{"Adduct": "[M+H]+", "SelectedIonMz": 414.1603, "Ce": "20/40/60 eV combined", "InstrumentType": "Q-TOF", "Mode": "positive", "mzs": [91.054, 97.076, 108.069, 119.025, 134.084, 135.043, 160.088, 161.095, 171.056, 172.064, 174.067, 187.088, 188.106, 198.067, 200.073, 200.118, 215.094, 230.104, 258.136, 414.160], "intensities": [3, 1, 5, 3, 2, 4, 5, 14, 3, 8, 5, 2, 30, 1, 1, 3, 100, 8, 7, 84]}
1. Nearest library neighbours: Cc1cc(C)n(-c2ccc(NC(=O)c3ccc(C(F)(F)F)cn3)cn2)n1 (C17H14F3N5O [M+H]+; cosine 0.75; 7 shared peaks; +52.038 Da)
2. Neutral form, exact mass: 413.1522
3. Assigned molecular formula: C20H23N5O3S
4. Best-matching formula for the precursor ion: C20H24N5O3S+
5. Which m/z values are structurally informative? 91.054 = benzyl/tropylium
6. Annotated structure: Cc1cc(C)n(-c2ccc(NC(=O)NCCS(=O)(=O)Cc3ccccc3)cn2)n1
